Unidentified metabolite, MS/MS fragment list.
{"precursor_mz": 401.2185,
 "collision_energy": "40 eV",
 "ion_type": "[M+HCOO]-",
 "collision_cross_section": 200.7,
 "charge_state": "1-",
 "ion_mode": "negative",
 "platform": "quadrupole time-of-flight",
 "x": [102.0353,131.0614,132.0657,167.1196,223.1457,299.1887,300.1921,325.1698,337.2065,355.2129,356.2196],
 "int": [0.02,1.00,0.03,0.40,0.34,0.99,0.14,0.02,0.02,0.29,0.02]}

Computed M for [M+HCOO]-: 401.2185 - 44.9982 = 356.2203
Elemental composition C20H28N4O2 (-2.6 ppm, RDBE 9), picked from 34 formulas within 10 ppm.
Observed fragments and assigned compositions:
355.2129 C20H27N4O2-, loss of formic acid from the adduct (CH2O2)
299.1887 C17H23N4O-, loss of C4H6O3
223.1457 C12H19N2O2-, loss of C9H10N2O2
167.1196 C9H15N2O-, loss of C12H14N2O3
131.0614 C8H7N2-, loss of C13H22N2O4
The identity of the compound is c1cccc2nc(C(C)(C)NC(=O)C3CCCN(C(=O)CC)C3)n(C)c12, formula C20H28N4O2.
